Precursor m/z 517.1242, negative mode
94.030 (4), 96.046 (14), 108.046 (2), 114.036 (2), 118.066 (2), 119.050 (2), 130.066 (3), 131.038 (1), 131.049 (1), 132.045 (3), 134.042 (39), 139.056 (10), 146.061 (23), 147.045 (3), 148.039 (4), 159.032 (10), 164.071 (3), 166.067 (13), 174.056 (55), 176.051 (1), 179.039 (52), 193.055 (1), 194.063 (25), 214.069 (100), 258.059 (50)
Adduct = [2M-H]-
Formula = C11H11F2NO4
Fragments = 214.069 C10H10F2NO2-; 179.039 C9H6FNO2-; 174.056 C10H8NO2-
Smiles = CC1(C(=O)NCc2ccc(C(=O)O)o2)CC1(F)F
Instrument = Bruker timsTOF Pro 2
Collision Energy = 40 eV
Ccs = 210.7
